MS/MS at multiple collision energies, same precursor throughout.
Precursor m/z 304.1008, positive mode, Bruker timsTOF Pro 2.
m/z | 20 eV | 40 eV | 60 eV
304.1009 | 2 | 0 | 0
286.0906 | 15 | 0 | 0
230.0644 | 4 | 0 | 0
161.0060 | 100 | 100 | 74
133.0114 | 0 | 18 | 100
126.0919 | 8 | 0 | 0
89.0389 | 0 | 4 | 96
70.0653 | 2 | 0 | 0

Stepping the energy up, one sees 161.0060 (C9H5OS+) lose its lead to 133.0114 (C8H5S+).
Adduct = [M+H]+
Fragments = 286.0906 C16H16NO2S+; 161.0060 C9H5OS+; 133.0114 C8H5S+
Formula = C16H17NO3S
Smiles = CC(CN(C(=O)c1cc2ccccc2s1)C1CC1)C(=O)O
